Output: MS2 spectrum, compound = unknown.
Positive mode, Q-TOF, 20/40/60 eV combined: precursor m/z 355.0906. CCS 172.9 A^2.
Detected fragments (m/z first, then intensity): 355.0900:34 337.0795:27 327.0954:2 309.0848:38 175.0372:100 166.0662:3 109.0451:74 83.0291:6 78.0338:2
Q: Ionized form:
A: [M+H]+
Q: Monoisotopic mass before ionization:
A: 354.0827
Q: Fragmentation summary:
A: 337.0795 C16H12F3N2O3+, 309.0848 C15H12F3N2O2+, 175.0372 C8H6F3O+
Q: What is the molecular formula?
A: C16H13F3N2O4
Q: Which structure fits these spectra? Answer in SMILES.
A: C(F)(F)(F)Oc1ccccc1CN(C)C(=O)c1ccc(C(=O)O)nc1
